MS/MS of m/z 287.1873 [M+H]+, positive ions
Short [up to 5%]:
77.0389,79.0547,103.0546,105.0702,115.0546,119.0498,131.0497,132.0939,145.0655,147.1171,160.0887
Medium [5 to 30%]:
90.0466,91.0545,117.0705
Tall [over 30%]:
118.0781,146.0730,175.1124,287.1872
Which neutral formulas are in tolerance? C16H22N4O (+2.3 ppm), C10H24F2N4O3 (-5.7 ppm), C11H22F4N4 (+6.9 ppm), C9H19FN10 (+7.7 ppm); 11 CHNOPSFCl formulas within 10 ppm
Proposed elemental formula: C16H22N4O
Can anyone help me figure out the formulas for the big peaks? 175.1124 C12H15O+, 145.0655 C10H9O+, 132.0939 C10H12+, 118.0781 C9H10+, 117.0705 C9H9+
Propose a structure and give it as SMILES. CCn1cnnc1NC(=O)c1ccc(C(C)(C)CC)cc1
What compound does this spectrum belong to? N-(4-ethyl-4H-1,2,4-triazol-3-yl)-4-(2-methylbutan-2-yl)benzamide
Instrument: Bruker timsTOF Pro 2
Which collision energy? stepped 20/40/60 eV
CCS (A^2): 177.3
